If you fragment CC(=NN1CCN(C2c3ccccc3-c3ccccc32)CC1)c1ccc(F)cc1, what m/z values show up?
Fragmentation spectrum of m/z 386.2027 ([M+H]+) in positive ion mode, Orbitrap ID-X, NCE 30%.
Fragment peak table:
58.065 [2]  83.060 [8]  84.068 [6]  138.071 [12]  164.075 [2]  165.070 [100]  220.125 [4]
